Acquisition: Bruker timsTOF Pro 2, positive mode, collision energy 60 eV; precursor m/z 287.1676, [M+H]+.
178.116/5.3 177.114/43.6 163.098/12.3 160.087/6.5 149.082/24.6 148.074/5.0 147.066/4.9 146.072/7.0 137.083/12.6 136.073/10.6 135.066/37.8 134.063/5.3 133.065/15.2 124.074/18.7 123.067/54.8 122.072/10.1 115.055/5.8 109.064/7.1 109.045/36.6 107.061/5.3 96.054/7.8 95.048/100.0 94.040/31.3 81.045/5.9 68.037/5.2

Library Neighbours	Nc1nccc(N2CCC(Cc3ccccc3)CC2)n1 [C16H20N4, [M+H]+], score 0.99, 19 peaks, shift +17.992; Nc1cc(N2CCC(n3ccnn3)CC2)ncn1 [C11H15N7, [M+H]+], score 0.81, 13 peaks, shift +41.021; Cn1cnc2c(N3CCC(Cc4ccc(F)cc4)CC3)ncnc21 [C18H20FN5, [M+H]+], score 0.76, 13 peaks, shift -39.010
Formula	C16H19FN4
Fragments	177.114 C9H13N4+, 135.066 C6H7N4+, 123.067 C5H7N4+, 109.045 C7H6F+, 95.048 C4H5N3+
Diagnostic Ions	109.045 = fluorobenzyl
Smiles	Nc1nccc(N2CCC(Cc3cccc(F)c3)CC2)n1
Name	4-{4-[(3-fluorophenyl)methyl]piperidin-1-yl}pyrimidin-2-amine
